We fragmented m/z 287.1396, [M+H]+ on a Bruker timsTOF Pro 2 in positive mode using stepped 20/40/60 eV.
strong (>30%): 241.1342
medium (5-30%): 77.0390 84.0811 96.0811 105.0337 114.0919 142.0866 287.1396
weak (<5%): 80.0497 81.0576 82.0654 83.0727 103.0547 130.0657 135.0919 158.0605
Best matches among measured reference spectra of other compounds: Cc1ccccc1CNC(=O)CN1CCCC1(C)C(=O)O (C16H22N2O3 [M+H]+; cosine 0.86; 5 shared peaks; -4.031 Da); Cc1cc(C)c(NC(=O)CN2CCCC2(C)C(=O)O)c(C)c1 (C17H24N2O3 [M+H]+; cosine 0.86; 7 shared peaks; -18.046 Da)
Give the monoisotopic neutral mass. 286.1317
Which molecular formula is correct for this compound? C16H18N2O3
Detected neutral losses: CH2O2 (formic acid (or H2O + CO)) to 241.1342
Give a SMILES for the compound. CC1(C(=O)O)CCCN1Cc1cc(-c2ccccc2)on1
Molecule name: 2-methyl-1-[(5-phenyl-1,2-oxazol-3-yl)methyl]pyrrolidine-2-carboxylic acid
